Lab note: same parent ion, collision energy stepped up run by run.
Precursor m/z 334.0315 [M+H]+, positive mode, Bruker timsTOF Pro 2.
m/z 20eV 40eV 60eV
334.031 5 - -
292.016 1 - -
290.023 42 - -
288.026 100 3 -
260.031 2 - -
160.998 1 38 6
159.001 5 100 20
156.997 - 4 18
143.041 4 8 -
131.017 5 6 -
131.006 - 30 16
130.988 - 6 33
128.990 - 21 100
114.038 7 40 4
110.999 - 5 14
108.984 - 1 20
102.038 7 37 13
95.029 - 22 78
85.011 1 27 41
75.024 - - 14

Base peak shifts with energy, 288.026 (C12H12ClFNO2S+) first, then 128.990 (C6H3ClF+) at the top of the ramp.
Provide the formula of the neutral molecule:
C13H13ClFNO4S
What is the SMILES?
O=C(COc1ccc(F)cc1Cl)NC1(C(=O)O)CCSC1
